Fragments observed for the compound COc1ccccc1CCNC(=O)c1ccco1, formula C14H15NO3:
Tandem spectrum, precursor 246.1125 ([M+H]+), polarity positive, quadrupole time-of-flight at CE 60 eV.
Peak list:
Tall [above 30% of base peak]: 77.0391	79.0547	103.0547. Medium [5-30%]: 91.0547	95.0132	105.0702	120.0573. Short [below 5%]: 102.0466	119.0496.
CCS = 152.1
